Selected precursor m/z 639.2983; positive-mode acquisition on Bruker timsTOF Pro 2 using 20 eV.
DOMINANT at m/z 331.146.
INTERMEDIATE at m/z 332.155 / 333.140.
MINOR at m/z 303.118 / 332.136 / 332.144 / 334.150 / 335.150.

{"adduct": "[2M+Na]+", "neutral_mass": "308.1558", "formula": "C16H24N2O2S", "precursor_ion": "C32H48N4NaO4S2+"}
